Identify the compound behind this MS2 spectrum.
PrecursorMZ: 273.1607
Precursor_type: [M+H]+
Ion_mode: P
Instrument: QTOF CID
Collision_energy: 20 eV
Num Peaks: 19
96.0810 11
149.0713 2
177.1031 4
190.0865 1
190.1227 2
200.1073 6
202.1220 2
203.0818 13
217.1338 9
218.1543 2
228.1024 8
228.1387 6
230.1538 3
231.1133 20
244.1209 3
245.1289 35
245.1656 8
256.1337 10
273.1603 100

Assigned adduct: [M+H]+. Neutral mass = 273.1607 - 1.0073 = 272.1534 Da.
Against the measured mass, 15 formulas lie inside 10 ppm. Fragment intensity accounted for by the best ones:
C8H22ClFN6O +2.4 ppm, 72%
C7H22FN6O2P +3.1 ppm, 87%
C16H20N2O2 +3.5 ppm, 96%
C9H17FN8O +9.1 ppm, 21%
The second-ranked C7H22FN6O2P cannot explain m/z 218.1543, whereas C16H20N2O2 assigns it as C14H20NO+.
Looks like C16H20N2O2 is the answer: fragments fit, +3.5 ppm, RDBE 8.
Annotated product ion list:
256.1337 C16H18NO2+, loss of ammonia (H3N)
245.1289 C14H17N2O2+, loss of ethylene (C2H4)
231.1133 C13H15N2O2+, loss of C3H6
203.0818 C11H11N2O2+, loss of C5H10
96.0810 C6H10N+, loss of C10H11NO2
Answer: 1-cyano-N-(3-ethoxy-4-methylphenyl)cyclopentane-1-carboxamide; C16H20N2O2; O=C(Nc1ccc(C)c(OCC)c1)C1(C#N)CCCC1
